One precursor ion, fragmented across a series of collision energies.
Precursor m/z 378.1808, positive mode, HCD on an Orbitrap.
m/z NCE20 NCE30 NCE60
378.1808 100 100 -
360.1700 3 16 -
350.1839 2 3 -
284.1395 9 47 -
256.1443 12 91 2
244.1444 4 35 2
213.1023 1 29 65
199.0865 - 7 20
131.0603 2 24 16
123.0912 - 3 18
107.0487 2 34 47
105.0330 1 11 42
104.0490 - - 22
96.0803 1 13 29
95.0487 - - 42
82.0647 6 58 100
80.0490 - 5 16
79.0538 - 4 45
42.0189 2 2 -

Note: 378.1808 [C22H24N3O3+] is the top peak at low CE, replaced by 82.0647 [C5H8N+] once the energy is high.
1. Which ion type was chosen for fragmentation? [M+H]+
2. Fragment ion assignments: 360.1700 C22H22N3O2+; 284.1395 C16H18N3O2+; 256.1443 C15H18N3O+; 244.1444 C14H18N3O+; 213.1023 C13H13N2O+; 199.0865 C12H11N2O+; 131.0603 C8H7N2+; 123.0912 C7H11N2+
3. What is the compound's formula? C22H23N3O3
4. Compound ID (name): 2-PHENOXY-1-{4-[(5-PHENYL-1,3,4-OXADIAZOL-2-YL)METHYL]PIPERIDIN-1-YL}ETHAN-1-ONE
5. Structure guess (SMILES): O=C(COc1ccccc1)N1CCC(Cc2nnc(-c3ccccc3)o2)CC1
